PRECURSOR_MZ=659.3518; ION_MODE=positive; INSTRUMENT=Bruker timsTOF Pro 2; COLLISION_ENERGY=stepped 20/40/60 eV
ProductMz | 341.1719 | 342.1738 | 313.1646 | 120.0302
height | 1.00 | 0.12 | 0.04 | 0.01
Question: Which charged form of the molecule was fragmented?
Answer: [2M+Na]+
Question: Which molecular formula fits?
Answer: C15H22N6O2
Question: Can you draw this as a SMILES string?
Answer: Cc1nc(Cn2cc(C(=O)NCC3(C)CCCCC3)nn2)no1
